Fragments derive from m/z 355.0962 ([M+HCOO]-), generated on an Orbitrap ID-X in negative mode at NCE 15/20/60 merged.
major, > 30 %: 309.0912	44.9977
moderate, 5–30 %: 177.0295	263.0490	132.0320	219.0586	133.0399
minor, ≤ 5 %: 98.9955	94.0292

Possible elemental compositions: C14H18N2O4S (-2.4 ppm), C16H19ClO4 (+2.6 ppm), C14H15F5O2 (-3.9 ppm), C10H11F5N6 (+4.7 ppm), C13H16FN4O2P (-4.8 ppm); 28 CHNOPSFCl formulas within 5 ppm
Give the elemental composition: C14H18N2O4S
Exercise: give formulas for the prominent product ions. 263.0490 C12H11N2O3S-, 219.0586 C11H11N2OS-, 177.0295 C8H5N2O3-, 133.0399 C7H5N2O-, 132.0320 C7H4N2O-, 98.9955 C3HNO3-, 94.0292 C5H4NO-, 44.9977 CHO2-
Which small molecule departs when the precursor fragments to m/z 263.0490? C3H8O3
How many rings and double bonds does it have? 7
Annotated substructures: ester, amide, thioether, pyridine
Give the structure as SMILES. CCOC(=O)CNC(=O)c1ccnc(OC2CCSC2)c1
